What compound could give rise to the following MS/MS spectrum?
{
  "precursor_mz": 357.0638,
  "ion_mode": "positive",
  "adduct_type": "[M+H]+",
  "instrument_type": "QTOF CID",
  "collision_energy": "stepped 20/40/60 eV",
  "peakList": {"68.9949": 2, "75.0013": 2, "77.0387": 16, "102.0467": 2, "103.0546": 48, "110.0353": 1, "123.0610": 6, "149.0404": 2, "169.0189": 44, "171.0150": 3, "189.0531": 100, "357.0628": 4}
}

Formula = C14H11F3N4O2S
Smiles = c1cc(OC(F)(F)F)ccc1C(C)Nc1nnc(-c2ccon2)s1
